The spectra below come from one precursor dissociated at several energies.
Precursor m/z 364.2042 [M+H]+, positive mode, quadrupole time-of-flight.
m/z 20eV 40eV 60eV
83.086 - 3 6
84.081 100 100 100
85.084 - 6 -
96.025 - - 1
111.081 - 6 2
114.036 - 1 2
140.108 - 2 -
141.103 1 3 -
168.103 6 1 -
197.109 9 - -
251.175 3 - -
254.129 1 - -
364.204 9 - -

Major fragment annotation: 84.081 C5H10N+
Based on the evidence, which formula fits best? C19H26FN3O3
Predicted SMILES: O=C(CC1CCCC1)NCC(=O)N1CCCC(Oc2ncccc2F)C1
